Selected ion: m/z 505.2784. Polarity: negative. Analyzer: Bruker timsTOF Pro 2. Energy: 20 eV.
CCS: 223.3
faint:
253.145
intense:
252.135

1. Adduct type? [2M-H]-
2. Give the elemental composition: C12H19N3O3
3. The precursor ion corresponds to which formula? C24H37N6O6-
4. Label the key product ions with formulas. 252.135 C12H18N3O3-
